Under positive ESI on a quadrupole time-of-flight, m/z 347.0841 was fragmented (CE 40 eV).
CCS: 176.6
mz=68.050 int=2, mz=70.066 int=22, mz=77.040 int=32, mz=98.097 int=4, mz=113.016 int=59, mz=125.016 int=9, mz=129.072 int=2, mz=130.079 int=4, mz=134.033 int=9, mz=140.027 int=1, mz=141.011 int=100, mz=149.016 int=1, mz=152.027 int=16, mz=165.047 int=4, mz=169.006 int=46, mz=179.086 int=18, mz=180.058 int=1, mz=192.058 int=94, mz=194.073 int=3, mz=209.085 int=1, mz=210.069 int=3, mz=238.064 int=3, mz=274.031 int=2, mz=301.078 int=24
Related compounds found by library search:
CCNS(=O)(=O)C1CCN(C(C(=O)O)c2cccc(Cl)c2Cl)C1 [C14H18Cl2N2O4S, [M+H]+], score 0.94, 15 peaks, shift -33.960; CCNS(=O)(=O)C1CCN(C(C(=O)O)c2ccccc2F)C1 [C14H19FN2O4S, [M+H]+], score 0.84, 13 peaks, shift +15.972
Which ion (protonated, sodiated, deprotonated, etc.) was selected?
[M+H]+
Which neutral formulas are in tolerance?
C14H19ClN2O4S (+4.1 ppm), C10H17F2N2O7P (+7.7 ppm), C11H19FO9S (+9.9 ppm); 116 CHNOPSFCl formulas within 10 ppm
What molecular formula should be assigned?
C14H19ClN2O4S
Exercise: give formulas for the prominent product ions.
301.078 C13H18ClN2O2S+, 192.058 C11H11ClN+, 141.011 C5H5N2OS+, 113.016 C4H5N2S+, 77.040 C6H5+
Signature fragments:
125.016 = chlorobenzyl; 77.040 = phenyl; 70.066 = pyrrolinium (proline/pyrrolidine immonium)
Compound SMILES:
CCNS(=O)(=O)C1CCN(C(C(=O)O)c2cccc(Cl)c2)C1
